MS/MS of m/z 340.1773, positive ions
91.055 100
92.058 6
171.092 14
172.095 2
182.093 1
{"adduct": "[M+H]+", "formula": "C18H21N5O2", "smiles": "c1cnc(CN2CCOCC2c2nc(C)no2)n1Cc1ccccc1", "name": "4-[(1-benzyl-1H-imidazol-2-yl)methyl]-3-(3-methyl-1,2,4-oxadiazol-5-yl)morpholine", "instrument": "Bruker timsTOF Pro 2", "collision_energy": "40 eV", "ccs": "178.8"}
